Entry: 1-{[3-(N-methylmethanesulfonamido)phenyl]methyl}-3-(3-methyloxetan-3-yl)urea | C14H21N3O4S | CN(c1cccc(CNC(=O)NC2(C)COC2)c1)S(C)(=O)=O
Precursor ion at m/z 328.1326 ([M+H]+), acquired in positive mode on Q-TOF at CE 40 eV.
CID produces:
| Ion m/z | Height | Annotation |
| --- | --- | --- |
| 120.081 | 100 | C8H10N+ |
| 218.129 | 95 | C12H16N3O+ |
| 198.059 | 53 | C9H12NO2S+ |
| 119.074 | 32 | C8H9N+ |
| 248.140 | 13 | C13H18N3O2+ |
| 118.066 | 12 | C8H8N+ |
| 162.079 | 10 | C9H10N2O+ |
| 78.047 | 6 | C6H6+ |
| 91.055 | 3 | C7H7+ |
| 328.133 | 3 | C14H22N3O4S+ |
| 134.084 | 3 | C8H10N2+ |
CCS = 168.1
